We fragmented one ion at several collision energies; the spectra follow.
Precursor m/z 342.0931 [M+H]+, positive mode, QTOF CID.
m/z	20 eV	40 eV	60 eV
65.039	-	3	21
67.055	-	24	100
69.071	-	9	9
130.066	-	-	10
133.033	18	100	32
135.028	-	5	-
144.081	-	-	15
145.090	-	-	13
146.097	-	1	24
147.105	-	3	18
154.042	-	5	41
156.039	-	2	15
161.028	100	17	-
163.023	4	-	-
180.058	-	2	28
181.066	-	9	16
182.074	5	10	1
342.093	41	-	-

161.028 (C6H9O3S+) dominates at low energy and 67.055 (C5H7+) at high energy.
Suggest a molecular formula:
C16H20ClNO3S
In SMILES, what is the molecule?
c1(Cl)cc(C)c2c(c1)CCCN2C(=O)C1CCS(=O)(=O)CC1
